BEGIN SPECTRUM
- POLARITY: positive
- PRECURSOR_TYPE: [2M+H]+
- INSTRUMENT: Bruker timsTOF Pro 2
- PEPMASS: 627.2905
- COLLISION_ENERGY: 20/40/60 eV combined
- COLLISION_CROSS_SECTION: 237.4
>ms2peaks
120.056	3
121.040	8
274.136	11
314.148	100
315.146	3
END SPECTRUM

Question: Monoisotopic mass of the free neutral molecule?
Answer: 313.1402
Question: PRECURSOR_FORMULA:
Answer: C30H37F6N6O2+
Question: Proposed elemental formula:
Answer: C15H18F3N3O
Question: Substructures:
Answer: amide, piperidine, trifluoromethyl
Question: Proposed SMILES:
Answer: Cc1ccc(C(=O)N2CCC(C(F)(F)F)C3(CCC3)C2)nn1
